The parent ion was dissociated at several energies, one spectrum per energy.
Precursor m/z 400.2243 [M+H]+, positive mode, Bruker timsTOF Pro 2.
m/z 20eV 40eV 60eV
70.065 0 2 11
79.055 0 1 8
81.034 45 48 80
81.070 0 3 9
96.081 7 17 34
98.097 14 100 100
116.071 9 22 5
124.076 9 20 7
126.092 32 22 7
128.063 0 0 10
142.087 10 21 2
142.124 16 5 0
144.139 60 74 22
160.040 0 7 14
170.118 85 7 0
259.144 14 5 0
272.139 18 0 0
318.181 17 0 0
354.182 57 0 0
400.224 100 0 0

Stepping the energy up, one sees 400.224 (C22H30N3O4+) lose its lead to 98.097 (C6H12N+).
Molecular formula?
C22H29N3O4
SMILES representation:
CCOCC1CCCN(C(=O)NCc2cccc(C(=O)NCc3ccco3)c2)C1
Name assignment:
3-(ethoxymethyl)-N-[(3-{[(furan-2-yl)methyl]carbamoyl}phenyl)methyl]piperidine-1-carboxamide
